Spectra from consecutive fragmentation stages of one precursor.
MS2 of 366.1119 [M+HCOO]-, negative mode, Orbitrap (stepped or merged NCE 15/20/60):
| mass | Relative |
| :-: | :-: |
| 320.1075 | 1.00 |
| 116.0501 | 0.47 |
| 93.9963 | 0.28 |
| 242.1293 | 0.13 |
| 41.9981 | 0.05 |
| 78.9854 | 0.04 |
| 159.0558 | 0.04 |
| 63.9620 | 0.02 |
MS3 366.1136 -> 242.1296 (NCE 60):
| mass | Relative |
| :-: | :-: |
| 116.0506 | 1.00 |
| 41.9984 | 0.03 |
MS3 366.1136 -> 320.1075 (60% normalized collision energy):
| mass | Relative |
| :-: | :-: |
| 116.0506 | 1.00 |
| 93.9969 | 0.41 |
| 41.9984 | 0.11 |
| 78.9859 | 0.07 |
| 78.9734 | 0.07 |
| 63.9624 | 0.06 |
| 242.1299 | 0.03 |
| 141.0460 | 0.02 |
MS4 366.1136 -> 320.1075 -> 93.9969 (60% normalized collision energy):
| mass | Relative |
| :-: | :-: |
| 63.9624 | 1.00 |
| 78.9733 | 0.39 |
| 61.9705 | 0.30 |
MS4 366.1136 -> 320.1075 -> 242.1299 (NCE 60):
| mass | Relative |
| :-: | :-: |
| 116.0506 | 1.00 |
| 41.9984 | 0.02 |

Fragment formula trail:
C16H20N3O5S- -(C2H4O4S)-> C14H16N3O-
C16H20N3O5S- -(CH2O2)-> C15H18N3O3S- -(C14H14N2O)-> CH4NO2S-
C16H20N3O5S- -(CH2O2)-> C15H18N3O3S- -(CH2O2S)-> C14H16N3O-
{"formula": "C15H19N3O3S", "smiles": "CS(=O)(=O)N1CCCC(NC(=O)c2cc3ccccc3[nH]2)C1"}
